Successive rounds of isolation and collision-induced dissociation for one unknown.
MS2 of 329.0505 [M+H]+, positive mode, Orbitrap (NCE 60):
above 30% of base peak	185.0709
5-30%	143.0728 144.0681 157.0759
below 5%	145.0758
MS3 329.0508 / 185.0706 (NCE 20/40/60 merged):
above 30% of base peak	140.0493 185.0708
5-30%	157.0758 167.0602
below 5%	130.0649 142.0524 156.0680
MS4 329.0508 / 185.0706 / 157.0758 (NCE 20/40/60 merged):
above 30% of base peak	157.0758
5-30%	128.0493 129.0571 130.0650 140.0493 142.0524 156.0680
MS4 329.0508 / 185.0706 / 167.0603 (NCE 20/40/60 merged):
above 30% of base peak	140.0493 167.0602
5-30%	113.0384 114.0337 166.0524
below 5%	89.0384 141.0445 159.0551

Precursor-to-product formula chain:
C17H14ClN2OS+, minus C6H5ClS gives C11H9N2O+, minus CO gives C10H9N2+
C17H14ClN2OS+, minus C6H5ClS gives C11H9N2O+, minus H2O gives C11H7N2+
1. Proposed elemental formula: C17H13ClN2OS
2. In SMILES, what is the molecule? O=C(CSc1ccc(Cl)cc1)Nc1cccc2ncccc12
3. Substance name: 2-[(4-chlorophenyl)sulfanyl]-N-(5-quinolinyl)acetamide
